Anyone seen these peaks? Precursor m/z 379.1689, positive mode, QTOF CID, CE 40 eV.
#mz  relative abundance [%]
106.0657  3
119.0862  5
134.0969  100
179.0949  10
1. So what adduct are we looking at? [M+NH4]+
2. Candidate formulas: C19H23NO4S (+0.8 ppm), C19H21ClFN3O (-1.8 ppm), C13H29Cl2N3O2S (-1.9 ppm), C16H22ClF2N3O2 (-4.9 ppm), C11H19F4N5O4 (-6.2 ppm); 79 CHNOPSFCl formulas within 10 ppm
3. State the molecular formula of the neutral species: C19H23NO4S
4. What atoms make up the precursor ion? C19H27N2O4S+
5. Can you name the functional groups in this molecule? carboxylic acid; aniline nitrogen; sulfonamide; benzene ring
6. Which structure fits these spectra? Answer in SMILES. Cc1cc(C)c(S(=O)(=O)Nc2ccc(C(C)(C)C(=O)O)cc2)c(C)c1
7. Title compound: 2-methyl-2-[4-(2,4,6-trimethylbenzenesulfonamido)phenyl]propanoic acid
